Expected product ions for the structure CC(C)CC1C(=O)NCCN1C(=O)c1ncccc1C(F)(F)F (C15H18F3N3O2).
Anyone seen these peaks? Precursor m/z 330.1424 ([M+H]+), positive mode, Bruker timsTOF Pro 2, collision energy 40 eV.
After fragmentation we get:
high [>30%]: m/z 173.033 [C7H4F3N2+] 217.059 [C9H8F3N2O+]
mid [5-30%]: m/z 112.112 [C7H14N+] 131.025 146.022 [C6H3F3N+] 153.026 [C7H3F2N2+] 174.016 [C7H3F3NO+] 197.053
CCS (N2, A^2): 166.8
